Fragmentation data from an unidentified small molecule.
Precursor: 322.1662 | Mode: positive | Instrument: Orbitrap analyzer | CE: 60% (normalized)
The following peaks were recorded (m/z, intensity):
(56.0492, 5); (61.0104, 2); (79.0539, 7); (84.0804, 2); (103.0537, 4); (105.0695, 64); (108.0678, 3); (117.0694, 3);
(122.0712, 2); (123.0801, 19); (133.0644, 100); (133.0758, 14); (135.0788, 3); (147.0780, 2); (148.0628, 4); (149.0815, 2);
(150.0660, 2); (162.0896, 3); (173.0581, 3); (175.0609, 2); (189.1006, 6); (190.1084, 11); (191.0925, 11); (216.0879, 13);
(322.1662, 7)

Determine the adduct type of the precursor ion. [M+H]+
Formula: C18H19N5O
Assigned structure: Cc1ccc(C)c(C(=O)Nc2cnc(-n3nc(C)cc3C)nc2)c1
